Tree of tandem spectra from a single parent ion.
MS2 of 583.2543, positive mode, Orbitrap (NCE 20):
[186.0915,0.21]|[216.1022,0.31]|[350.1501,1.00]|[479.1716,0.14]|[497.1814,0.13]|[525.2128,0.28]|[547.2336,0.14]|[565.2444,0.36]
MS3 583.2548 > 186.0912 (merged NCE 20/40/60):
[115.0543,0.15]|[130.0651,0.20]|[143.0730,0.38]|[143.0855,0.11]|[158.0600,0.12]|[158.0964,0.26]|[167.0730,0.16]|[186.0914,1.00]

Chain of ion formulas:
C33H35N4O6+ -(C21H23N3O5)-> C12H12NO+
- Ion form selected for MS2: [M+H]+
- Candidate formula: C33H34N4O6
- Which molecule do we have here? Okaramine D
- Give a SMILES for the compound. COC1C2(O)C(=O)N3C=CC(C)(C)c4[nH]c5ccccc5c4C=C3C(=O)N2C23C(CO)C(C)(C)N2c2ccccc2C13O
- Reported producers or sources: Penicillium simplicissimum
